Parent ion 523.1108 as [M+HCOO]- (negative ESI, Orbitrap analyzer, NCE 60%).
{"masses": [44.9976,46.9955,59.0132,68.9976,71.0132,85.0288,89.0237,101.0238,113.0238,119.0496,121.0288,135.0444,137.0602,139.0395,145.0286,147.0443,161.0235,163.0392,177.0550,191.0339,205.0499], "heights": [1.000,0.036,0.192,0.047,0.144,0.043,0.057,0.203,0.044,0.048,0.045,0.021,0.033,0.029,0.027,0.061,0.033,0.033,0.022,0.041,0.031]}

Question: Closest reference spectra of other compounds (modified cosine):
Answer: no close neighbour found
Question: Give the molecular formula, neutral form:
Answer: C19H26O12S
Question: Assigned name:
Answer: Paederosidic acid methyl ester
Question: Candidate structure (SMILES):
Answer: COC(=O)C1=COC(OC2OC(CO)C(O)C(O)C2O)C2C(COC(=O)SC)=CC(O)C12
